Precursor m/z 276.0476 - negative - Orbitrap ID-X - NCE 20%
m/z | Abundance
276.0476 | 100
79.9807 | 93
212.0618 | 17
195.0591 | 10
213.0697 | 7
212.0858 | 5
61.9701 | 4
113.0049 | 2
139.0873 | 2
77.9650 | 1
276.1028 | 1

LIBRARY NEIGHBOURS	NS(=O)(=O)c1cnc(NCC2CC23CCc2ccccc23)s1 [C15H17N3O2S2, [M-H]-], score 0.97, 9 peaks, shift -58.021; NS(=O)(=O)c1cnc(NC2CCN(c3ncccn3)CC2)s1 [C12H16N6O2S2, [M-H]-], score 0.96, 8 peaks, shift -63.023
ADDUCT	[M-H]-
FORMULA	C9H15N3O3S2
FRAGMENTS	195.0591 C9H11N2OS-, 79.9807 H2NO2S-, 61.9701 NOS-
SMILES	NS(=O)(=O)c1cnc(NC2CCCC(O)C2)s1
